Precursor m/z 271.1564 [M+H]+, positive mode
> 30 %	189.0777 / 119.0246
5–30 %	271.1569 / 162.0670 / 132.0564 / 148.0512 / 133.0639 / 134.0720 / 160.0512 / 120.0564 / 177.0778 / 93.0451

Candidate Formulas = C7H20ClFN8 (+2.9 ppm), C15H18N4O (+3.9 ppm), C9H20F2N4O3 (-4.5 ppm), C10H18F4N4 (+8.8 ppm); 16 CHNOPSFCl formulas within 10 ppm
Formula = C15H18N4O
Fragments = 189.0777 C9H9N4O+; 162.0670 C8H8N3O+; 148.0512 C7H6N3O+; 134.0720 C7H8N3+; 132.0564 C7H6N3+
Smiles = Cc1nnc2ccc(C(=O)N3CC4(CCCC4)C3)cn12
Instrument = Bruker timsTOF Pro 2
Collision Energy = 40 eV
Ccs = 170.8
